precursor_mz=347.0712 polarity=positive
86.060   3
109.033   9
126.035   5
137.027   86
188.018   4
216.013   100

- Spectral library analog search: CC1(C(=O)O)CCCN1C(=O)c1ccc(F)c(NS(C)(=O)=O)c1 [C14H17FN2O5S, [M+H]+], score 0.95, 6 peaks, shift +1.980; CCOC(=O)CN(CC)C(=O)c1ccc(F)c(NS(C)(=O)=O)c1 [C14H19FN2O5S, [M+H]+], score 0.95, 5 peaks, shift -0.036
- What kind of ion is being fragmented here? [M+H]+
- Monoisotopic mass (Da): 346.0635
- Formula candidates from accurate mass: C13H15FN2O6S (+1.3 ppm), C8H16ClFN6O4S (+3.7 ppm), C22H7FN4 (-4.5 ppm), C19H19ClS2 (+6.5 ppm), C15H13F3O6 (-7.2 ppm); 123 CHNOPSFCl formulas within 10 ppm
- Empirical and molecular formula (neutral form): C13H15FN2O6S
- Molecular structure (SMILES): CS(=O)(=O)Nc1cc(C(=O)N2CCOCC2C(=O)O)ccc1F
- MS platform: Bruker timsTOF Pro 2
- Collision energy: 40 eV
- CCS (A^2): 174.3
